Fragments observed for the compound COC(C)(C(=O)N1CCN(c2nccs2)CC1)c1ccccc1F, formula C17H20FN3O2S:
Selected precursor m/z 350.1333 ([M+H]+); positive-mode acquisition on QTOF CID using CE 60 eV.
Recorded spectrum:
74.0160:3 75.0236:12 91.0546:4 100.0221:2 101.0391:77[C8H5+] 103.0547:5[C8H7+] 121.0451:100[C8H6F+] 123.0246:4 123.0606:2[C8H8F+] 127.0333:3 129.0453:10 153.0483:5[C7H9N2S+] 153.0714:8[C9H10FO+]
Ion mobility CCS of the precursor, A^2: 178.7
